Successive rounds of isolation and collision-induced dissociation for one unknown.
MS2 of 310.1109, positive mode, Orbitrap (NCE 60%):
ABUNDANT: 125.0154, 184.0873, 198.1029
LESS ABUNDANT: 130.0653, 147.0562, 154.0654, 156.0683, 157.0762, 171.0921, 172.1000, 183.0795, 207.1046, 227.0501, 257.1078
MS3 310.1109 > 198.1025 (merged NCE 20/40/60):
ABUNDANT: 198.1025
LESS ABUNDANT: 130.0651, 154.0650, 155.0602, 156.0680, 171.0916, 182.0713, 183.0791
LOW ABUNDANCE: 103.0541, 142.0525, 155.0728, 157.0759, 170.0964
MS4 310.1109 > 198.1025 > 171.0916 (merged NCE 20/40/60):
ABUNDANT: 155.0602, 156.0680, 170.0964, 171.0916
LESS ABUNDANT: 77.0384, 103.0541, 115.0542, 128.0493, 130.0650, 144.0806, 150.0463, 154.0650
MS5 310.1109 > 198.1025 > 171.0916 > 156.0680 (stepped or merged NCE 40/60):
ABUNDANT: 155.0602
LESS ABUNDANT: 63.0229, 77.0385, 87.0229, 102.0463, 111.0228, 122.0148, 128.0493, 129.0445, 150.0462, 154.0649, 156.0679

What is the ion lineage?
C18H17ClN3+ -(C6H5Cl)-> C12H12N3+ -(CHN)-> C11H11N2+ -(CH3)-> C10H8N2+
1. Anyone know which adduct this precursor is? [M+H]+
2. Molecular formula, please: C18H16ClN3
3. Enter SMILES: Cc1cc2n(n1)C(c1ccc(Cl)cc1)Nc1c(C)cccc1-2
